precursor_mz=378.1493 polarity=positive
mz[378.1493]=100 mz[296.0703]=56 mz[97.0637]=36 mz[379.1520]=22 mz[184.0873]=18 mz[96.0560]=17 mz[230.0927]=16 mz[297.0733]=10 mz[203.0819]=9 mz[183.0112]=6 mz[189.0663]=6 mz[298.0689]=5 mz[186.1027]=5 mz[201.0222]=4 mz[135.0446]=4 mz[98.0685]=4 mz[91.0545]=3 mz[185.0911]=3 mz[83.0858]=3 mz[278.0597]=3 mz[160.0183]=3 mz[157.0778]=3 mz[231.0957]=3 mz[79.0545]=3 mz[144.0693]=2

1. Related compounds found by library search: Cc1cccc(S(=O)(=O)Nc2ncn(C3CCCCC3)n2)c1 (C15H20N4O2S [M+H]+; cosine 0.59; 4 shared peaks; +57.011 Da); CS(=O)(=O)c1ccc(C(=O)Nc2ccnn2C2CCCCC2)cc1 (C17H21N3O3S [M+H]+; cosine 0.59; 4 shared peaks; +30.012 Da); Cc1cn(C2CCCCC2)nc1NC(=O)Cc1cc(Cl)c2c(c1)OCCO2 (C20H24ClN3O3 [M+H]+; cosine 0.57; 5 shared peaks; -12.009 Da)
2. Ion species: [M+H]+
3. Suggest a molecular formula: C18H23N3O4S
4. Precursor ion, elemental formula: C18H24N3O4S+
5. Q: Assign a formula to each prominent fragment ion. 296.0703 C12H14N3O4S+; 278.0597 C12H12N3O3S+; 201.0222 C8H9O4S+; 183.0112 C8H7O3S+; 135.0446 C8H7O2+; 96.0560 C4H6N3+; 91.0545 C7H7+; 83.0858 C6H11+
6. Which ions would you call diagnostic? 91.0545 = benzyl/tropylium
7. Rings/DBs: 9
8. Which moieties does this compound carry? carboxylic acid, sulfonamide, benzene ring, pyrazole
9. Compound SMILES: Cc1cc(NS(=O)(=O)c2ccc(CC(=O)O)cc2)nn1C1CCCCC1
10. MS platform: Bruker timsTOF Pro 2
11. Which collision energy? stepped 20/40/60 eV
12. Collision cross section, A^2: 193.7
